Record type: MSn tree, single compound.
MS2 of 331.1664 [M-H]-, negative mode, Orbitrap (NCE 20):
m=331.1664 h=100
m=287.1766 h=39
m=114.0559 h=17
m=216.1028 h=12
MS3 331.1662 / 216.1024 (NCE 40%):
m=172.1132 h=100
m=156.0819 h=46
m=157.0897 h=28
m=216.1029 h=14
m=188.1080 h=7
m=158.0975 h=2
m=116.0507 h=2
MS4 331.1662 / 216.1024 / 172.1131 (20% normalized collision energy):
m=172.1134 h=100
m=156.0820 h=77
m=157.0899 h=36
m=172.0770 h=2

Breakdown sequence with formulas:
C18H23N2O4-, minus C5H9NO2 gives C13H14NO2-, minus CO2 gives C12H14N-
FORMULA: C18H24N2O4
SMILES: CC(C)(C)c1ccc(C(=O)NCC(=O)NC(C(=O)O)C2CC2)cc1
